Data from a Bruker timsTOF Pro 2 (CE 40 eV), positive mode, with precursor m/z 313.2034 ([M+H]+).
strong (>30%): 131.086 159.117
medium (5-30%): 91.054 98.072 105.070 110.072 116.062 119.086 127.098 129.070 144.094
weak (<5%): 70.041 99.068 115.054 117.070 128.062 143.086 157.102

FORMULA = C18H24N4O
SMILES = CCn1cnnc1CNC(=O)C1(c2cc(C)cc(C)c2)CCC1
